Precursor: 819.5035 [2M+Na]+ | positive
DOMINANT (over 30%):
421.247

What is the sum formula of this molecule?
C24H34N2O3
Fragmentation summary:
421.247 C24H34N2NaO3+
Instrument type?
Bruker timsTOF Pro 2
CE:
40 eV
CCS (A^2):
288.3
